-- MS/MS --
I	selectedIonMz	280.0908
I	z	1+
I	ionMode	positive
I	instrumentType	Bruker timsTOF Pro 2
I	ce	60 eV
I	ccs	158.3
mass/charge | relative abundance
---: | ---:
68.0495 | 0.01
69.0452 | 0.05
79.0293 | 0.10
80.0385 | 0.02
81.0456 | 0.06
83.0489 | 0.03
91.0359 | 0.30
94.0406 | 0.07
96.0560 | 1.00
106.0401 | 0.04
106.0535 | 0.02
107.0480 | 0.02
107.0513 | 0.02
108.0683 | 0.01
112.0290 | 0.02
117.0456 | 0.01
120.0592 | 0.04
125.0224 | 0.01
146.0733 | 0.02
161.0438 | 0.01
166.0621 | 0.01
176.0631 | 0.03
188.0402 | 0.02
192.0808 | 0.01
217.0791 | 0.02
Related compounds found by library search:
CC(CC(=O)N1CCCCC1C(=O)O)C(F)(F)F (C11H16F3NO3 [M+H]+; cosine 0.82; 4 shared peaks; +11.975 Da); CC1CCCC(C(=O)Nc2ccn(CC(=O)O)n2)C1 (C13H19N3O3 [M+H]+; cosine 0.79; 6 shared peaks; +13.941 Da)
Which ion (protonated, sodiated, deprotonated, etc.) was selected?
[M+H]+
Formula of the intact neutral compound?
C10H12F3N3O3
Formula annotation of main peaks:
96.0560 C4H6N3+; 91.0359 C4H5F2+; 79.0293 C4H3N2+
Structure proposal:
CC(CC(=O)Nc1ccn(CC(=O)O)n1)C(F)(F)F
